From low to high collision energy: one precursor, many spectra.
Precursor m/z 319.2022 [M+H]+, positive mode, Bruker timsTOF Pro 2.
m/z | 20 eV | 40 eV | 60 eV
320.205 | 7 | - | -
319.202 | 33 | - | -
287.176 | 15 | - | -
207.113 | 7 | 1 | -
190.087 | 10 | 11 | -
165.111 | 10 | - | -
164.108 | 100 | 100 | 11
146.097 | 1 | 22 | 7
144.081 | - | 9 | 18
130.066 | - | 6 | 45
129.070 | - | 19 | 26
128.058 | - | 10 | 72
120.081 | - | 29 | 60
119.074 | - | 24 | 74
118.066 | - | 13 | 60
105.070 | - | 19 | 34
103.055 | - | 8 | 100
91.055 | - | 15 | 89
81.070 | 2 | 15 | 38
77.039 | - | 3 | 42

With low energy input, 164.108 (C10H14NO+) is the prominent product ion; with high energy input, 103.055 (C8H7+) is.
Q: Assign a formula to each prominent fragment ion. 287.176 C17H23N2O2+; 190.087 C11H12NO2+; 164.108 C10H14NO+; 146.097 C10H12N+; 144.081 C10H10N+; 130.066 C9H8N+; 129.070 C10H9+; 128.058 C5H8N2O2+
Proposed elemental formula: C18H26N2O3
What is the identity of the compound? N-(4-methoxycyclohexyl)-2-phenylmorpholine-4-carboxamide
Q: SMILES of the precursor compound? COC1CCC(NC(=O)N2CCOC(c3ccccc3)C2)CC1
